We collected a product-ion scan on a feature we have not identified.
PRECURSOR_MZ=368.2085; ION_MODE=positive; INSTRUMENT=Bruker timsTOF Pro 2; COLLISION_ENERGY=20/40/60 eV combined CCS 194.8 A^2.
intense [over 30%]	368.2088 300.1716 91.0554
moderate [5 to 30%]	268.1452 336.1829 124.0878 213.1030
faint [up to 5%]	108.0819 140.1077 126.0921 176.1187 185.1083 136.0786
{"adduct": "[M+H]+", "formula": "C20H25N5O2", "groups": "methoxy; tertiary amine; benzene ring; piperidine; pyrazole", "smiles": "COC1(c2nc(Cc3ccccc3)no2)CCN(CCn2cccn2)CC1", "name": "4-(3-benzyl-1,2,4-oxadiazol-5-yl)-4-methoxy-1-[2-(1H-pyrazol-1-yl)ethyl]piperidine"}
